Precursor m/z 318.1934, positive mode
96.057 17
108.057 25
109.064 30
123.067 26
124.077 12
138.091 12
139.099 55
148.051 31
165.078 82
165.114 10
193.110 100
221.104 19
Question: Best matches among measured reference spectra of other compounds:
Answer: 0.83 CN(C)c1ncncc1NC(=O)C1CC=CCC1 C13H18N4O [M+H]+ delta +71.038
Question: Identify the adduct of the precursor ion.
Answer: [M+H]+
Question: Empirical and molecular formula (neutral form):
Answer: C16H23N5O2
Question: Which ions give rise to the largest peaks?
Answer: 221.104 C10H13N4O2+; 193.110 C9H13N4O+; 165.078 C7H9N4O+; 148.051 C7H6N3O+; 139.099 C6H11N4+; 123.067 C5H7N4+; 109.064 C7H9O+; 108.057 C5H6N3+
Question: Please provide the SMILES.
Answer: CN(C)c1ncncc1NC(=O)C1CC(=O)N(C2CCCC2)C1
Question: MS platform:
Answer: Bruker timsTOF Pro 2
Question: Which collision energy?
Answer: 60 eV
Question: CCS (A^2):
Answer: 176.7
